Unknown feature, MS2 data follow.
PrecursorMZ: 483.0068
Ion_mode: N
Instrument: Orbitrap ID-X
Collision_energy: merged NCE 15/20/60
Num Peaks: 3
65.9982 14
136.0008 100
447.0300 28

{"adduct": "[M+Cl]-", "neutral_mass": "448.0374", "precursor_ion": "C17H15ClF3N2O5S2-", "fragments": "447.0300 C17H14F3N2O5S2-, 65.9982 C3NO-", "neutral_losses": "ClH (hydrogen chloride) to 447.0300", "formula": "C17H15F3N2O5S2", "rdbe": "10", "groups": "methoxy; aniline nitrogen; sulfonamide; benzene ring; thiophene; trifluoromethyl", "smiles": "COc1ccc(NS(=O)(=O)c2cc(-c3cc(C(F)(F)F)on3)sc2C)cc1OC"}
